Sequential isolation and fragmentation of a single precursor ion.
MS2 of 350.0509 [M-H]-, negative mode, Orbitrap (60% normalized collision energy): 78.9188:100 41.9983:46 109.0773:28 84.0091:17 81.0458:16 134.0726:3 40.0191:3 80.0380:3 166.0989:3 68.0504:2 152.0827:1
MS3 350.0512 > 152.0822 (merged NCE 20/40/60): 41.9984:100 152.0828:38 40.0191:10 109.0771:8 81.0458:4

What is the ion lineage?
C15H17BrN3O2- -(C8H7BrO)-> C7H10N3O-
{"formula": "C15H18BrN3O2", "smiles": "CCCc1cc(C(=O)NCC(O)c2cccc(Br)c2)n[nH]1"}
